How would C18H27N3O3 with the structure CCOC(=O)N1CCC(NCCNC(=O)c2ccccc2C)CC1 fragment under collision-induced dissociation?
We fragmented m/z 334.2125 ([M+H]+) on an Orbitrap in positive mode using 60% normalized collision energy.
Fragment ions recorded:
Peak m/z	rel_int	Annotation
56.0493	5	C3H6N+
84.0806	17	C5H10N+
91.0540	21	C7H7+
109.0647	7
119.0490	100	C8H7O+
128.0705	4	C6H10NO2+
162.0915	64	C10H12NO+
